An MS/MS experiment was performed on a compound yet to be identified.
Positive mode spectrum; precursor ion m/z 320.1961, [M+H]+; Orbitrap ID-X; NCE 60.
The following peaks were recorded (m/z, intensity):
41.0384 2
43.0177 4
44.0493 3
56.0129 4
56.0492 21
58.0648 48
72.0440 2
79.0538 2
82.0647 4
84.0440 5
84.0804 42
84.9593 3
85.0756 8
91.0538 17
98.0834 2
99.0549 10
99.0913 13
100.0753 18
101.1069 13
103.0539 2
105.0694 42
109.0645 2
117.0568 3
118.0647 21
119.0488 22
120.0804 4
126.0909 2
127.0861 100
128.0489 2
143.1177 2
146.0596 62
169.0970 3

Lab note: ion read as [M+H]+, so M = 320.1961 - 1.0073 = 319.1888 Da.
8 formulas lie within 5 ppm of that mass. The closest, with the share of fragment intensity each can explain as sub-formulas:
C12H26ClN7O +0.3 ppm, 63%
C11H26N7O2P +0.8 ppm, 76%
C17H25N3O3 -2.4 ppm, 99%
C10H22FN9O2 +2.4 ppm, 77%
C10H25N9OS -4.6 ppm, 76%
C17H25N3O3 accounts for the largest share of fragment intensity and is selected (-2.4 ppm, RDBE 7).
Key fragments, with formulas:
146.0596 C9H8NO+, loss of C8H18N2O2
127.0861 C6H11N2O+, loss of C11H15NO2
119.0488 C8H7O+, loss of C9H19N3O2
118.0647 C8H8N+, loss of C9H18N2O3
105.0694 C8H9+, loss of C9H17N3O3
100.0753 C5H10NO+, loss of C12H16N2O2
84.0804 C5H10N+, loss of C12H16N2O3
58.0648 C3H8N+, loss of C14H18N2O3
56.0492 C3H6N+, loss of C14H20N2O3
Taken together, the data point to 4-acetyl-N-{[2-(methoxymethyl)phenyl]methyl}-1,4-diazepane-1-carboxamide (C17H25N3O3; COCc1ccccc1CNC(=O)N1CCCN(C(C)=O)CC1).
